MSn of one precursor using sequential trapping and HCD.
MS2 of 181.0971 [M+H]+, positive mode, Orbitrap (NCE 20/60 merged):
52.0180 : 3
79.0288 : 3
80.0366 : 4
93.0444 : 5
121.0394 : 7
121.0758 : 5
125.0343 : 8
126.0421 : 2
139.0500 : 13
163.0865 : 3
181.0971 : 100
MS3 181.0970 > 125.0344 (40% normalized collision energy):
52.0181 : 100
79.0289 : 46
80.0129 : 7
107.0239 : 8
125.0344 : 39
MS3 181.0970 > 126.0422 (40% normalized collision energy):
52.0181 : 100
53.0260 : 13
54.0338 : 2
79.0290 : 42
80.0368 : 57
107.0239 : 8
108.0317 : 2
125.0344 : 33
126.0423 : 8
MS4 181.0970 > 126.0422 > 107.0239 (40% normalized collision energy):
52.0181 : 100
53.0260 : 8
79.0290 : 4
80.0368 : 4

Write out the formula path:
C9H13N2O2+ -(C4H8)-> C5H5N2O2+
C9H13N2O2+ -(C4H7)-> C5H6N2O2+ -(H3O)-> C5H3N2O+
- Provide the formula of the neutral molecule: C9H12N2O2
- Compound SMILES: CC1CCc2nc(C(=O)O)cn2C1
